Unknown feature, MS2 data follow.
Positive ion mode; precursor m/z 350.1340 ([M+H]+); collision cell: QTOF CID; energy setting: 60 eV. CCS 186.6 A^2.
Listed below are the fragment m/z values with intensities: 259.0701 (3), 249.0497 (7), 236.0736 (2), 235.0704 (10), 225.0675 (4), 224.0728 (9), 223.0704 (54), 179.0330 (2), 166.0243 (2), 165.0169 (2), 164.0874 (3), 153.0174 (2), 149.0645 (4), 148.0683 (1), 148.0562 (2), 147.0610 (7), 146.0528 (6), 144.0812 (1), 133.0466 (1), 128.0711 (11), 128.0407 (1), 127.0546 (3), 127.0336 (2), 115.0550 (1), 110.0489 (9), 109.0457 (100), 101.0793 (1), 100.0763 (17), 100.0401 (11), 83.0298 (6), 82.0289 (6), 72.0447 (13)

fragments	249.0497 C12H10FN2OS+, 235.0704 C12H12FN2S+, 223.0704 C11H12FN2S+, 128.0711 C6H10NO2+, 109.0457 C7H6F+, 100.0763 C5H10NO+, 100.0401 C4H6NO2+, 72.0447 C3H6NO+
formula	C17H20FN3O2S
rdbe	9
groups	amide; benzene ring; thiazole; aryl fluoride
smiles	CCNC(=O)CCC(=O)Nc1nc(C)c(Cc2ccc(F)cc2)s1
